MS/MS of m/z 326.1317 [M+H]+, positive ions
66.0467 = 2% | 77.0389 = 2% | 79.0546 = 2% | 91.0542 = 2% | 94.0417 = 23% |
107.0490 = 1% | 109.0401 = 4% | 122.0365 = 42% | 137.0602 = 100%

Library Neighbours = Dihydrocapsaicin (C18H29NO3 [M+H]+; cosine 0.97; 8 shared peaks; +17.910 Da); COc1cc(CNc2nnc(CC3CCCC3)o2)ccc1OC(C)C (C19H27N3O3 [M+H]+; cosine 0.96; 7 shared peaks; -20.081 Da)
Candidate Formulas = C16H21FNO3P (+0.4 ppm), C15H17F2N3O3 (+1.9 ppm), C11H24N3O4PS (+5.9 ppm), C13H17ClFN7 (+8.1 ppm); 44 CHNOPSFCl formulas within 10 ppm
Formula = C15H17F2N3O3
Fragments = 137.0602 C8H9O2+; 109.0401 C5H5N2O+
Diagnostic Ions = 91.0542 = benzyl/tropylium, 77.0389 = phenyl
Smiles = CN(Cc1ccc(OC(F)F)c(OC)c1)C(=O)c1cnn(C)c1
Instrument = Bruker timsTOF Pro 2
Collision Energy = 60 eV
Ccs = 175.7
